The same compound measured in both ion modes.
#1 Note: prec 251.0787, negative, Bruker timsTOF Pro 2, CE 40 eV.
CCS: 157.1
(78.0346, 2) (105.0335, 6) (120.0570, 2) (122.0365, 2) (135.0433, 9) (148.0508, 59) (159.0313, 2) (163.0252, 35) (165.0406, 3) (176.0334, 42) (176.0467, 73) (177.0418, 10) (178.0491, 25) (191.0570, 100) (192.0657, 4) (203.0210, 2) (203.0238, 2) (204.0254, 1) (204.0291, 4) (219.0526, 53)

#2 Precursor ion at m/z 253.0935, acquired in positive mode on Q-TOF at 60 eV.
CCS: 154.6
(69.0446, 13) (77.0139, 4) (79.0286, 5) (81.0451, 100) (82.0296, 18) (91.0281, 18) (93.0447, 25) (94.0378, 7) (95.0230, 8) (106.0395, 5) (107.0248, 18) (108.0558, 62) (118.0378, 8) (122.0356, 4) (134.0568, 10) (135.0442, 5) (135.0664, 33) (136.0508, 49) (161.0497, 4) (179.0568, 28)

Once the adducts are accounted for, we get 252.0860 from 251.0787 as [M-H]-, 252.0862 from 253.0935 as [M+H]+.
Formula	C10H12N4O4
Fragments	from the [M-H]- precursor, 219.0526 C9H7N4O3-; 191.0570 C8H7N4O2-; 177.0418 C7H5N4O2-; 176.0467 C8H6N3O2-; 163.0252 C6H3N4O2-
Smiles	COC(=O)CCc1nc2c([nH]1)c(=O)[nH]c(=O)n2C
